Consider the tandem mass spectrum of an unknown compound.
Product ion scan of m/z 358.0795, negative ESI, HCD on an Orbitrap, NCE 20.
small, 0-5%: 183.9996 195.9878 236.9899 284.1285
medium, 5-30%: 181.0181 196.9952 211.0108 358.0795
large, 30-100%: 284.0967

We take [M-H]-, so the intact neutral weighs 358.0795 + 1.0073 = 359.0868 Da.
Mass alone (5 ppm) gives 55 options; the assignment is C16H17N5OS2, error -1.9 ppm, RDBE 11.
What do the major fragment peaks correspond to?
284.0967 C14H14N5S-, loss of C2H2OS
211.0108 C7H7N4S2-, loss of C9H9NO
196.9952 C6H5N4S2-, loss of C10H11NO
Annotated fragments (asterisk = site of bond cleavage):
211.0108 *CSc1nc(N)nc(SC)c1C#N
196.9952 *Sc1nc(N)nc(SC)c1C#N
Conclusion: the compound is CSc1nc(N)nc(SCC(=O)Nc2c(C)cccc2C)c1C#N, formula C16H17N5OS2.
